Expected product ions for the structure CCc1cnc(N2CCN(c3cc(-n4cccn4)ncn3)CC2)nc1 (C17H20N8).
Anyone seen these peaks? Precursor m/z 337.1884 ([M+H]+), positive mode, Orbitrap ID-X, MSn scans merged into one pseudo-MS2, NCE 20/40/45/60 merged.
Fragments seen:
- 44.0495 (8) <C2H6N+>;
- 93.0446 (10) <C5H5N2+>;
- 135.0790 (9) <C7H9N3+>;
- 150.1025 (55) <C8H12N3+>;
- 176.1182 (14) <C10H14N3+>;
- 188.0930 (100) <C9H10N5+>;
- 214.1088 (8) <C11H12N5+>;
- 337.1876 (97) <C17H21N8+>
